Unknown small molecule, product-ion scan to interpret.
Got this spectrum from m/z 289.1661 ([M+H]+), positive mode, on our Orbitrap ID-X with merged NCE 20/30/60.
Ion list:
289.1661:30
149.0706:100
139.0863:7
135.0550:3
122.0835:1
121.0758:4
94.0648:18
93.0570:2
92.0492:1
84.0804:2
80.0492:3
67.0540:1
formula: C15H20N4O2
smiles: CN(C)c1ccc(C(=O)N2CCN(C3CC3)C(=O)C2)cn1
